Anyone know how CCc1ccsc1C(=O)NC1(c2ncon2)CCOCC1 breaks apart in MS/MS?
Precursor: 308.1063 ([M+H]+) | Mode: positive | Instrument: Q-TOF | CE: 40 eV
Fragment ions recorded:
77.039  4% | 97.011  8% (C5H5S+) | 111.027  17% (C6H7S+) | 121.011  4% (C7H5S+) | 139.022  100% (C7H7OS+)
